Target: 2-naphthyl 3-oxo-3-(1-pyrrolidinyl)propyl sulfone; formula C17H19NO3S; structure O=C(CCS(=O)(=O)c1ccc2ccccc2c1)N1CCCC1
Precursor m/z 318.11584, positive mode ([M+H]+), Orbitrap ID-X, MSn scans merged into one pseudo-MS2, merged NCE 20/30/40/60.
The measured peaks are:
strong (>30%): 55.01776 [C3H3O+] 72.08056 [C4H10N+] 126.09114 [C7H12NO+] 175.02121 [C10H7OS+] 318.11559 [C17H20NO3S+]
medium (5-30%): 70.06497 [C4H8N+] 103.05408 127.05412 [C10H7+] 145.06468 147.02613 [C9H7S+] 155.06020
weak (<5%): 44.97931 [CHS+] 55.05414 [C4H7+] 68.97921 77.03847 [C6H5+] 95.04904 [C6H7O+] 115.05405 126.04626 [C10H6+] 131.04895 247.04241 [C13H11O3S+]
